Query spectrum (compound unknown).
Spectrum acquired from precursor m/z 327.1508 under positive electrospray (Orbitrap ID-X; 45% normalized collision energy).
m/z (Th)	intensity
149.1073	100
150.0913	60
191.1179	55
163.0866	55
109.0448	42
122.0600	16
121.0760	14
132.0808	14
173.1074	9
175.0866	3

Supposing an [M+H]+ ion, M works out to 327.1508 - 1.0073 = 326.1435 Da.
Taking C19H19FN2O2 from the 23 candidates at 5 ppm (+1.4 ppm error, RDBE 11).
Diagnostic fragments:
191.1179 C11H15N2O+, loss of C8H5FO
163.0866 C9H11N2O+, loss of C10H9FO
150.0913 C9H12NO+, loss of C10H8FNO
149.1073 C9H13N2+, loss of C10H7FO2
109.0448 C7H6F+, loss of C12H14N2O2; fluorobenzyl
Putative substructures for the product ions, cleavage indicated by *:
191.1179 *N1CCCc2c(NC(C)=O)cccc21
150.0913 *Cc1c(*)cccc1NC(C)=O
149.1073 *Nc1cccc2c1CCCN2*
109.0448 *Cc1cccc(F)c1
Spectrum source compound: CC(=O)Nc1cccc2c1CCCN2C(=O)Cc1cccc(F)c1, C19H19FN2O2.
